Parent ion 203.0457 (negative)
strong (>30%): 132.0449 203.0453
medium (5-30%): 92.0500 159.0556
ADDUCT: [M-H]-
NEUTRAL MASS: 204.0535
CANDIDATE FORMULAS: C6H12F3O2P (+1.4 ppm), C8H10F2N2S (-1.5 ppm), C10H8N2O3 (-2.5 ppm), C5H8F4N2O2 (+3.9 ppm); 6 CHNOPSFCl formulas within 5 ppm
FORMULA: C10H8N2O3
GROUPS: carboxylic acid; benzene ring; pyrazole
NAME: 4-hydroxy-1-phenyl-1H-pyrazole-3-carboxylic acid
SMILES: O=C(O)c1nn(-c2ccccc2)cc1O
INSTRUMENT: Orbitrap ID-X
COLLISION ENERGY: NCE 20
